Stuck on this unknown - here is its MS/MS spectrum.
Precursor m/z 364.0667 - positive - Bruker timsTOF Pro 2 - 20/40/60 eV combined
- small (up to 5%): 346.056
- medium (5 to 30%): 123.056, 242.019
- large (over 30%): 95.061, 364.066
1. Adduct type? [M+H]+
2. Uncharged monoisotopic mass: 363.0582
3. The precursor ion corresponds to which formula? C16H19BrN3O2+
4. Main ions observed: 242.019 C10H13BrNO+; 123.056 C6H7N2O+; 95.061 C5H7N2+
5. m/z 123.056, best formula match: C6H7N2O+
6. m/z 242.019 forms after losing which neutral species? C6H6N2O
7. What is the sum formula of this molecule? C16H18BrN3O2
8. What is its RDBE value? 9
9. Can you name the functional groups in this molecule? amide; benzene ring; pyrazole; aryl bromide
10. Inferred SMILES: Cn1ccc(CC(=O)N2CC(C)(C)Oc3cc(Br)ccc32)n1
11. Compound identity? 1-(7-bromo-2,2-dimethyl-3,4-dihydro-2H-1,4-benzoxazin-4-yl)-2-(1-methyl-1H-pyrazol-3-yl)ethan-1-one
